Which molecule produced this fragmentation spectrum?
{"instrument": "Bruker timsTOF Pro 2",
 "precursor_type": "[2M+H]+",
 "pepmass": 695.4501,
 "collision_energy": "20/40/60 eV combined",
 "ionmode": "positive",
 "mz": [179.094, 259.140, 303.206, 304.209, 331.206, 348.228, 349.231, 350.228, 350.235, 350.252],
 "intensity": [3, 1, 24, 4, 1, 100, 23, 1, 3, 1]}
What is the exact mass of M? 347.2209
Deduce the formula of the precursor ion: C38H59N6O6+
What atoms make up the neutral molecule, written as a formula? C19H29N3O3
Name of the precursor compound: 3-{1-[2-hydroxy-6-(propan-2-yl)pyridine-4-carbonyl]piperidin-3-yl}-2,2-dimethylpropanamide
Connectivity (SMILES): C1CCN(C(=O)c2cc(O)nc(C(C)C)c2)CC1CC(C)(C)C(N)=O
